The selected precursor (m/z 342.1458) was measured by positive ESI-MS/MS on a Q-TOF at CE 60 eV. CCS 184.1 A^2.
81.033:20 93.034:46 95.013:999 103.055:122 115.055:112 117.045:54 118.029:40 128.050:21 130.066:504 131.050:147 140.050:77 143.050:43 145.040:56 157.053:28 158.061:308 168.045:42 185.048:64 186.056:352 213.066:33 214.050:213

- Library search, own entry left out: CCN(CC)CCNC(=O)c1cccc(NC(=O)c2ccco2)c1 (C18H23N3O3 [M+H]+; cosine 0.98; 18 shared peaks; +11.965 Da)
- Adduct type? [M+H]+
- Uncharged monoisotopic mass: 341.1376
- Suggest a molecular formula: C18H19N3O4
- Looking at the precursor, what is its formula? C18H20N3O4+
- Major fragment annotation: 214.050 C12H8NO3+; 186.056 C11H8NO2+; 158.061 C10H8NO+; 130.066 C9H8N+; 95.013 C5H3O2+
- Structure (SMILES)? CC1(C)C(=O)NCCN1C(=O)c1cccc(NC(=O)c2ccco2)c1
